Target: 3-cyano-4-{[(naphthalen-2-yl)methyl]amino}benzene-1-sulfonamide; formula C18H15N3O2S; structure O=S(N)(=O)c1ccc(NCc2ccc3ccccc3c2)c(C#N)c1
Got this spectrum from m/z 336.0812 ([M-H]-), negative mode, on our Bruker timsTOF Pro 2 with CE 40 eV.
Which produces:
102.035 297; 104.038 255; 127.055 246; 168.000 310; 181.008 529; 255.092 328; 256.101 999; 257.108 633
